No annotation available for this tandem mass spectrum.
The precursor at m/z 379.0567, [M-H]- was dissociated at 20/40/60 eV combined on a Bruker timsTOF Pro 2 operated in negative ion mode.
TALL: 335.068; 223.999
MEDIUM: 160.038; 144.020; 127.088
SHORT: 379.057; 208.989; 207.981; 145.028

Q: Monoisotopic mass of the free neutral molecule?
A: 380.0654
Q: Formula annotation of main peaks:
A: 335.068 C13H14F3N2O3S-; 223.999 C7H5F3NO2S-; 127.088 C6H11N2O-
Q: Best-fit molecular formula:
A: C14H15F3N2O5S
Q: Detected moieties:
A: carboxylic acid; lactam; sulfonamide; benzene ring; trifluoromethyl
Q: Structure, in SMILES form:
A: CC1(CNS(=O)(=O)c2ccc(C(=O)O)c(C(F)(F)F)c2)CCC(=O)N1
